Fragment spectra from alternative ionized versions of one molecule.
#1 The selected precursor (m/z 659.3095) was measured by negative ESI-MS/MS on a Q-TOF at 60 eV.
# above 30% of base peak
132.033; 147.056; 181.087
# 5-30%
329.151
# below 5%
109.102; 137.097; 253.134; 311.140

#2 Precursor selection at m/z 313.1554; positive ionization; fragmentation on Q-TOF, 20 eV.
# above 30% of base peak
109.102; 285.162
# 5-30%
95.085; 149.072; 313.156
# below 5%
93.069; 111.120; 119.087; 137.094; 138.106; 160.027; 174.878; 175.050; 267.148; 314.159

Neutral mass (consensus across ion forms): 330.1584 from 659.3095 as [2M-H]-, 330.1587 from 313.1554 as [M+H-H2O]+
Q: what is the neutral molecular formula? C18H22N2O4. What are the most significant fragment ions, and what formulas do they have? from the [M+H-H2O]+ precursor, 285.162 C17H21N2O2+; 149.072 C8H9N2O+; 119.087 C9H11+; 109.102 C8H13+; 95.085 C7H11+. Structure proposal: COc1ccc(C#N)cc1NC(=O)CC1(C(=O)O)CCCCCC1. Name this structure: 1-{[(5-cyano-2-methoxyphenyl)carbamoyl]methyl}cycloheptane-1-carboxylic acid.
